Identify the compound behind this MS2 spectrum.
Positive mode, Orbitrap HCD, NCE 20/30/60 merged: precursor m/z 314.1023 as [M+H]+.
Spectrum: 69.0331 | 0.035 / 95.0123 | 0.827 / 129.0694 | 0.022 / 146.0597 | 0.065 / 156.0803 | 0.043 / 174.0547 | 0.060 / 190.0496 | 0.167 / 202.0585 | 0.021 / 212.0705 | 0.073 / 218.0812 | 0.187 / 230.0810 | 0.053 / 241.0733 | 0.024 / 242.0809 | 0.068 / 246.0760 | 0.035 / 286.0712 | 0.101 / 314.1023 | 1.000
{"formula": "C17H15NO5", "groups": "ester, amide, benzene ring, furan", "smiles": "O(CC)C(=O)c1oc2ccc(NC(=O)c3ccco3)cc2c1C"}
